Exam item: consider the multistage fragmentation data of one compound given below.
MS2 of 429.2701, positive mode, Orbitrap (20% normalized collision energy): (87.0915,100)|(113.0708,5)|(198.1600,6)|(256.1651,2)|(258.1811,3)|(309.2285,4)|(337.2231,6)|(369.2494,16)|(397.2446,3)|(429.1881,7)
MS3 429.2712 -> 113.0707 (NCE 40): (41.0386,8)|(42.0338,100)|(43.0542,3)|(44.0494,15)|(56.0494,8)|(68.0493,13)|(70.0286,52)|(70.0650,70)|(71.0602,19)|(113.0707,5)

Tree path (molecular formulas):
C20H37N4O6+ -(C15H28N2O5)-> C5H9N2O+
{"adduct": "[M+H]+", "formula": "C20H36N4O6", "smiles": "CCC(C)C(NC(=O)N1CCN(C(=O)NC(C(=O)OC)C(C)CC)CC1)C(=O)OC"}
